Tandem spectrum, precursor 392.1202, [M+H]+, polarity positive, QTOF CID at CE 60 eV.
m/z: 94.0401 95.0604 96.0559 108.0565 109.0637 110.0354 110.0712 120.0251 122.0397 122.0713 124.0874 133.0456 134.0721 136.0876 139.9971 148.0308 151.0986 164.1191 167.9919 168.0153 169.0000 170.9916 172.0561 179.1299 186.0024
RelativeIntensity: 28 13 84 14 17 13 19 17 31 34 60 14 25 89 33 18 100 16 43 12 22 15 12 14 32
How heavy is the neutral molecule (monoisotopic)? 391.1114. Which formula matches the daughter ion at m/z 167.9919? C7H3FNOS+. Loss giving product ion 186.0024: C10H14N4O. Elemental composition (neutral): C17H18FN5O3S. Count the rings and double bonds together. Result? 11. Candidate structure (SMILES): CCn1nccc1N1CCCC(NS(=O)(=O)c2cccc(F)c2C#N)C1=O.
